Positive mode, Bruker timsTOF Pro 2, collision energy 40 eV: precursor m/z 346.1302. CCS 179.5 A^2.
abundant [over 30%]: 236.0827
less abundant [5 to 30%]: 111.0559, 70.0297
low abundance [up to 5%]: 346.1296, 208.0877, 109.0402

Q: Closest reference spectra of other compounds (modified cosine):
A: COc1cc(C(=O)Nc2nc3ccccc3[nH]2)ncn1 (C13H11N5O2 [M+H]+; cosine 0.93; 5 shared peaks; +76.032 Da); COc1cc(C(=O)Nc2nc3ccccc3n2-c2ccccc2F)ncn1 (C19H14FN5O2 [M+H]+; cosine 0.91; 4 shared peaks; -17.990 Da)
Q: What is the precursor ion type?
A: [M+H]+
Q: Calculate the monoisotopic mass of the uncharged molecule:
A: 345.1226
Q: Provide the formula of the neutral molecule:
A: C19H15N5O2
Q: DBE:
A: 15
Q: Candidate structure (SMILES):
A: COc1cc(C(=O)Nc2nc3ccccc3n2-c2ccccc2)ncn1
Q: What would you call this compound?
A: 6-methoxy-N-(1-phenyl-1H-1,3-benzodiazol-2-yl)pyrimidine-4-carboxamide
